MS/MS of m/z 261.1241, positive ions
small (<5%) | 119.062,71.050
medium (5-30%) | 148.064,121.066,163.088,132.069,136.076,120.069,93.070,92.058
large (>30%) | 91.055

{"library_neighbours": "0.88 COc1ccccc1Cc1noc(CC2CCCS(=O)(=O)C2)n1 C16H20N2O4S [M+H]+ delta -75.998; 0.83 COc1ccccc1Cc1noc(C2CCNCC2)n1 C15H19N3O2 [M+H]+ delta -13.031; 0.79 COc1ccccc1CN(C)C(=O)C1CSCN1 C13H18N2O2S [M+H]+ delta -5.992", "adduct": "[M+H]+", "neutral_mass": "260.1161", "formula": "C14H16N2O3", "precursor_ion": "C14H17N2O3+", "fragments": "163.088 C9H11N2O+; 148.064 C8H8N2O+; 132.069 C8H8N2+; 121.066 C8H9O+; 91.055 C7H7+", "diagnostic_ions": "91.055 = benzyl/tropylium", "rdbe": "8", "groups": "methoxy; benzene ring", "name": "3-[(2-methoxyphenyl)methyl]-5-(oxolan-2-yl)-1,2,4-oxadiazole", "smiles": "COc1ccccc1Cc1noc(C2CCCO2)n1", "instrument": "Bruker timsTOF Pro 2", "collision_energy": "40 eV", "ccs": "154.9"}
